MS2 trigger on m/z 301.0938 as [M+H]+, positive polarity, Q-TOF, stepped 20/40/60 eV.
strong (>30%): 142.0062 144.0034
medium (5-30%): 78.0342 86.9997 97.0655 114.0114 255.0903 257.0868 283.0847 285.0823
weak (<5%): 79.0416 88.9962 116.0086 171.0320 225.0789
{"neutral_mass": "300.0877", "precursor_ion": "C13H18ClN2O4+", "formula": "C13H17ClN2O4", "smiles": "Cn1cc(Cl)cc1C(=O)NCC1(C(=O)O)CCOCC1"}
